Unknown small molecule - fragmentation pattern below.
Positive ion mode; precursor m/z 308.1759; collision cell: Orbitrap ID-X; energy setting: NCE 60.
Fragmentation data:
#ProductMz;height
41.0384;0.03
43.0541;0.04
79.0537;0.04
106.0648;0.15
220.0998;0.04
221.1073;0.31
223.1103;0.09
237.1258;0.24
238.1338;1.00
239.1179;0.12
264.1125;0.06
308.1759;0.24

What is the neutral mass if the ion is [M+H]+? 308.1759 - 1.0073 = 307.1686 Da.
Mass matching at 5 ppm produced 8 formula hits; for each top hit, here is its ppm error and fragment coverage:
C19H21N3O +0.5 ppm, 98%
C11H22F5N3O +1.0 ppm, 23%
C9H19F2N9O +1.8 ppm, 94%
C11H25N5O3S +2.6 ppm, 85%
C14H21F4N3 +4.8 ppm, 75%
We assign C19H21N3O, which fits the MS/MS peaks best (+0.5 ppm; RDBE = 11).
Explaining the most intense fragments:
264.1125 C16H14N3O+, loss of C3H8
238.1338 C15H16N3+, loss of C4H6O
223.1103 C14H13N3+, loss of C5H9O
221.1073 C15H13N2+, loss of C4H9NO
220.0998 C15H12N2+, loss of C4H10NO
106.0648 C7H8N+, loss of C12H14N2O
43.0541 C3H7+, loss of C16H15N3O
Fragment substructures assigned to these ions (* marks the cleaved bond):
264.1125 *C(=O)Nc1cc(-c2nc3ccc(C)cc3[nH]2)ccc1C
238.1338 *Nc1cc(-c2nc3ccc(C)cc3[nH]2)ccc1C
221.1073 *c1cc(-c2nc3ccc(C)cc3[nH]2)ccc1C
220.0998 *c1cc(-c2nc3ccc(C)cc3[nH]2)ccc1C
Matched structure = N-[2-METHYL-5-(6-METHYL-1H-1,3-BENZODIAZOL-2-YL)PHENYL]BUTANAMIDE, C19H21N3O, CCCC(=O)Nc1cc(-c2nc3ccc(C)cc3[nH]2)ccc1C
